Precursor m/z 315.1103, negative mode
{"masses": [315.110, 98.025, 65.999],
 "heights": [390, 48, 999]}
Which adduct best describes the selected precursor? [M-H]-
Best-fit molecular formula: C15H16N4O4
Known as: 3-methoxy-N-[(2S,3R)-1-methyl-5-oxo-2-(pyridin-3-yl)pyrrolidin-3-yl]-1,2-oxazole-5-carboxamide
Q: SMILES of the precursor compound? COc1cc(C(=O)NC2CC(=O)N(C)C2c2cccnc2)on1
Which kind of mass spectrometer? Bruker timsTOF Pro 2
Collision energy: 20/40/60 eV combined
CCS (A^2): 177.3
